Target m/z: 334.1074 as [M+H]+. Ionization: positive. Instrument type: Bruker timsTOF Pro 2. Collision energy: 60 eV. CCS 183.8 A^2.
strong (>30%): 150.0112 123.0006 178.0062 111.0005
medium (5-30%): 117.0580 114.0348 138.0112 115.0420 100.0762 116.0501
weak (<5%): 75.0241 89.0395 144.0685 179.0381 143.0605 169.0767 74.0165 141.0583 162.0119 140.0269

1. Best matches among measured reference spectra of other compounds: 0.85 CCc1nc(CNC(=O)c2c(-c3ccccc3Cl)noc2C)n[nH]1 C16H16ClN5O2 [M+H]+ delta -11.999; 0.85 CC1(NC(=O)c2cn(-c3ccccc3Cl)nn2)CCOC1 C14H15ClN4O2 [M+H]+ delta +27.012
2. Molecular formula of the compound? C15H16ClN5O2
3. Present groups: amide, benzene ring, aryl chloride
4. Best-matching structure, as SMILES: CCNC(=O)C1CN(C(=O)c2cn(-c3cccc(Cl)c3)nn2)C1
